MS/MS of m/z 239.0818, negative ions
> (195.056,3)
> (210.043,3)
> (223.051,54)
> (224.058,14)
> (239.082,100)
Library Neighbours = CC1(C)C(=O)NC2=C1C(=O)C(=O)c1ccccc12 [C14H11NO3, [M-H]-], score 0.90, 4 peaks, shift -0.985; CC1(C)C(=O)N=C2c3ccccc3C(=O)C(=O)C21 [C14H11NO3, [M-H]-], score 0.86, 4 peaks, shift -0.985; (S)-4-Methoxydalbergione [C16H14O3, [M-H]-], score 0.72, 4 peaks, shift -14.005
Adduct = [M-H]-
Candidate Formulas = C9H13ClN6 (+0.2 ppm), C11H16ClF3 (-0.8 ppm), C14H12N2O2 (-3.3 ppm); 7 CHNOPSFCl formulas within 5 ppm
Formula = C14H12N2O2
Smiles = CC(C)c1nc2c([nH]1)C(=O)C(=O)c1ccccc1-2
Instrument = Orbitrap ID-X
Collision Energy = NCE 20/45/60 merged
